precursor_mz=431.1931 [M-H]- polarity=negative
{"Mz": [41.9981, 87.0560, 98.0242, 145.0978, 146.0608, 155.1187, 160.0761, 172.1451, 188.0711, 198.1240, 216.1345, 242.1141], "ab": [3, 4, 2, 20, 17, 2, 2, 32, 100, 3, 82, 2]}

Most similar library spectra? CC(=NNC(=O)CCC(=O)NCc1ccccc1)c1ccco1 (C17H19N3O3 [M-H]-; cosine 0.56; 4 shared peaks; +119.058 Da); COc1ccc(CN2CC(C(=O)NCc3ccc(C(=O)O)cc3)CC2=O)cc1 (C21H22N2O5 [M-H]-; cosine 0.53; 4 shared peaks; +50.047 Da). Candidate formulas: C22H26F6N2 (+0.8 ppm), C21H28N4O6 (-1.2 ppm), C17H24F4N8O (-1.3 ppm), C19H33ClF4N2S (+3.4 ppm); 69 CHNOPSFCl formulas within 5 ppm. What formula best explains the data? C21H28N4O6. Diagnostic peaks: 41.9981 = cyanate. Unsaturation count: 10. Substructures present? carboxylic acid; amide; primary amine; aniline nitrogen; benzene ring. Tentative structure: Cc1c(CC(=O)NCCCCC(NC(=O)C(C)N)C(=O)O)c(=O)oc2cc(N)ccc12. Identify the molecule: D-Ala-Lys-AMCA. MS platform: Orbitrap ID-X. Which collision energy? NCE 45.
